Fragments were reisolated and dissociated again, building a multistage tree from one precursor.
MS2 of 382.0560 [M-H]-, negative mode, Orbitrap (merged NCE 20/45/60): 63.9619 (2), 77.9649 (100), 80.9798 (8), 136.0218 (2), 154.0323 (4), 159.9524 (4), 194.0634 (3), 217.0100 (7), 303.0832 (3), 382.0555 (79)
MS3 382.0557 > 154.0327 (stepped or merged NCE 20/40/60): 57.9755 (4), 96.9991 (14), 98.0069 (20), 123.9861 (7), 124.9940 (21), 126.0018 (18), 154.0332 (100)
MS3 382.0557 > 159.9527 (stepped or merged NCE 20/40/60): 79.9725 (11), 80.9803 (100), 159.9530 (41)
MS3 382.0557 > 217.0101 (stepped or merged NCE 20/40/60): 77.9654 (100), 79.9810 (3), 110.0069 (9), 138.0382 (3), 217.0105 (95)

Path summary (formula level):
C12H20N3O5S3- -(C8H18N2O3S)-> C4H2NO2S2-
C12H20N3O5S3- -(C5H11NO3S)-> C7H9N2O2S2-
- Write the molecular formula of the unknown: C12H21N3O5S3
- Class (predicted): Organoheterocyclic compounds > Thienothiazines
- Propose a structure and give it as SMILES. CCNC1CN(CCCOC)S(=O)(=O)c2sc(S(N)(=O)=O)cc21
- Putative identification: Brinzolamide
